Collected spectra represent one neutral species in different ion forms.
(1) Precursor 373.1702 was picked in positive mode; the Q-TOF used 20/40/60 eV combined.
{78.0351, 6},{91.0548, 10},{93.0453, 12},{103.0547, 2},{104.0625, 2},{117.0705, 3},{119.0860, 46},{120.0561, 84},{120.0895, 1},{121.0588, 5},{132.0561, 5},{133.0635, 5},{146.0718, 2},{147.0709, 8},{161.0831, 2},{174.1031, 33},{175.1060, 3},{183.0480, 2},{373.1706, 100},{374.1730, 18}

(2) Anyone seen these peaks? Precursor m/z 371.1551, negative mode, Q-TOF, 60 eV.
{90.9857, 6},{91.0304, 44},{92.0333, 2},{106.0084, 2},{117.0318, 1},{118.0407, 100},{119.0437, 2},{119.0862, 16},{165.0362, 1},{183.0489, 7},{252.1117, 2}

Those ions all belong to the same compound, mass 372.1629 from 373.1702 as [M+H]+; 372.1624 from 371.1551 as [M-H]-.
What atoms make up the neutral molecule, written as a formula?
C19H24N4O2S
Fragmentation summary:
from the [M-H]- precursor, 183.0489 C9H11O2S-, 119.0862 C9H11-, 118.0407 C6H4N3-
Write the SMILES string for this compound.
CCCC(NS(=O)(=O)c1c(C)cc(C)cc1C)c1nnc2ccccn12
